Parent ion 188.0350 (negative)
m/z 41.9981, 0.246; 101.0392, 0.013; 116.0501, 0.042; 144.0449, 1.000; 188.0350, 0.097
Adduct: [M-H]-
Neutral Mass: 189.0426
Formula: C10H7NO3
Diagnostic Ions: 41.9981 = cyanate
Class: Isoquinolines and derivatives
Smiles: c12ccccc1c(C(=O)O)c[nH]c2=O
Instrument: Orbitrap ID-X
Collision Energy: stepped or merged NCE 20/30/60
